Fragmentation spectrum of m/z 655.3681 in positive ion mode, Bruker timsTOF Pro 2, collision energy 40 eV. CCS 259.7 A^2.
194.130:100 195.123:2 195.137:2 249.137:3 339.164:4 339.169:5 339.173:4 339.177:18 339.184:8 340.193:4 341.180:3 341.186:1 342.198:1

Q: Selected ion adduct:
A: [2M+Na]+
Q: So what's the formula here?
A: C17H24N4O2
Q: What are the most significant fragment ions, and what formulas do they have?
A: 194.130 C10H16N3O+
Q: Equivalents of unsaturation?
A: 8
Q: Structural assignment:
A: Cn1cc(C2CN(Cc3noc4c3CCCC4)CC2CO)cn1
